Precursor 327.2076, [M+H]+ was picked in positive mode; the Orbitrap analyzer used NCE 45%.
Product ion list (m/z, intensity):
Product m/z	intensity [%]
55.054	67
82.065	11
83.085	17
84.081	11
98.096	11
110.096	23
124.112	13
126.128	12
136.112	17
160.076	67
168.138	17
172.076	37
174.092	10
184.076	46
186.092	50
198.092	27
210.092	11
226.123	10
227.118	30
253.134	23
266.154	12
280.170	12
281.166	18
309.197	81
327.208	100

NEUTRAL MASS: 326.1994
PRECURSOR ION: C20H27N2O2+
FORMULA: C20H26N2O2
SMILES: CCC1CN2CCC1CC2C(O)c1ccnc2ccc(OC)cc12
